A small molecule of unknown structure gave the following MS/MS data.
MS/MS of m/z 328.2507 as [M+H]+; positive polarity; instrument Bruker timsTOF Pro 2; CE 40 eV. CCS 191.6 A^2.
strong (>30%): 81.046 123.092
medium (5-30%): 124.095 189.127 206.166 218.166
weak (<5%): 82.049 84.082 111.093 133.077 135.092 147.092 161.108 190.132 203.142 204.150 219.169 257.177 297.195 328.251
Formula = C19H29N5
Groups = tertiary amine; aniline nitrogen; benzene ring; piperazine; pyrazole
Smiles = CCCn1cc(CNc2cccc(N3CCN(CC)CC3)c2)cn1
